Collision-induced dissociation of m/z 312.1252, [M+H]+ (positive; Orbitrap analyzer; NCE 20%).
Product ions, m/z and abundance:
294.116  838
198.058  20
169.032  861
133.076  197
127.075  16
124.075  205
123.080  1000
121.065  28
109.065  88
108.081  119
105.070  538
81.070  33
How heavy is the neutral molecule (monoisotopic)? 311.1191
State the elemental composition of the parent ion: C15H22NO4S+
Fragment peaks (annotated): 294.116 C15H20NO3S+, 169.032 C8H9O2S+, 124.075 C7H10NO+, 108.081 C7H10N+, 105.070 C8H9+
m/z 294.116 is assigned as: C15H20NO3S+
Parent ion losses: H2O (water) to 294.116
Proposed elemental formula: C15H21NO4S
Total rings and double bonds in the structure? 6
Detected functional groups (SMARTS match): carboxylic acid, sulfonamide, benzene ring, pyrrolidine
Structure, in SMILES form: Cc1ccc(C)c(S(=O)(=O)N2CCCC2CCC(=O)O)c1
